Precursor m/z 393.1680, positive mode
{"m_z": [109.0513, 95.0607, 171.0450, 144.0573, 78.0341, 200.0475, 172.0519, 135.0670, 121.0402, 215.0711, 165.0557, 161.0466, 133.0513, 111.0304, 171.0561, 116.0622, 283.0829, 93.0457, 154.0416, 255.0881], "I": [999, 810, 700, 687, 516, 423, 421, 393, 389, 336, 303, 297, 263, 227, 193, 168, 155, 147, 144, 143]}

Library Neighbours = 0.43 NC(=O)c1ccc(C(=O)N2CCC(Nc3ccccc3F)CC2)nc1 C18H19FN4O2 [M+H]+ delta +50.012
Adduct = [M+H]+
Candidate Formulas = C14H25ClF4N4O2 (+1.3 ppm), C20H20N6O3 (+2.6 ppm), C14H21N10O2P (+5.3 ppm), C21H25FO6 (-7.1 ppm); 127 CHNOPSFCl formulas within 10 ppm
Formula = C20H20N6O3
Smiles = COc1ccc(C2C(C(=O)Nc3ccccn3)=C(C)Nc3ncnn32)cc1OC
Instrument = Bruker timsTOF Pro 2
Collision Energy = 60 eV
Ccs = 193.7
